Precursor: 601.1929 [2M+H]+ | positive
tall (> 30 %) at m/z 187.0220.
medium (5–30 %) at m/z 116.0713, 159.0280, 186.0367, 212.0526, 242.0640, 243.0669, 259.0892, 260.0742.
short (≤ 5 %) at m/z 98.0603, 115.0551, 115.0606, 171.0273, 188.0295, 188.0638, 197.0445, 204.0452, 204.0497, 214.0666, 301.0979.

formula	C16H16N2O2S
precursor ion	C32H33N4O4S2+
fragments	242.0640 C14H12NOS+, 212.0526 C13H10NS+, 187.0220 C11H7OS+
smiles	C1C(NC(=O)c2cscc2-c2ccccc2)CN1C(C)=O
instrument	Bruker timsTOF Pro 2
collision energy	60 eV
ccs	238.8
